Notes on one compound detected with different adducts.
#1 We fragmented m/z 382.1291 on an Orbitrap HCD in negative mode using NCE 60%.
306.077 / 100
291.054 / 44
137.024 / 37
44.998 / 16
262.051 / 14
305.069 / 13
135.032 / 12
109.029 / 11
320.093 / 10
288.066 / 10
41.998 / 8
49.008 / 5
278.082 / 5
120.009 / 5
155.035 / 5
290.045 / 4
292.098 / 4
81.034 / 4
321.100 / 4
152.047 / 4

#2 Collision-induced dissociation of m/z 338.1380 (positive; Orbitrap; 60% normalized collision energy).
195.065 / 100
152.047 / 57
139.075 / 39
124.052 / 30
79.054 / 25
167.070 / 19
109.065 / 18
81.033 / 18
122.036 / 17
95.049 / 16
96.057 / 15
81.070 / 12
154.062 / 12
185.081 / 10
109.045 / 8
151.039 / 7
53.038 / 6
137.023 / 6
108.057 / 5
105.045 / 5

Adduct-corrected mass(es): 337.1309 from 382.1291 as [M+HCOO]-; 337.1307 from 338.1380 as [M+H]+.
Q: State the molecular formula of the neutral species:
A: C20H19NO4
Q: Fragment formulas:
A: from the [M+HCOO]- precursor, 320.093 C19H14NO4-, 306.077 C18H12NO4-, 305.069 C18H11NO4-, 288.066 C18H10NO3-, 41.998 CNO-
Q: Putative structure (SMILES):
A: COc1cc(C(=O)Nc2ccc3ccccc3c2)cc(OC)c1OC
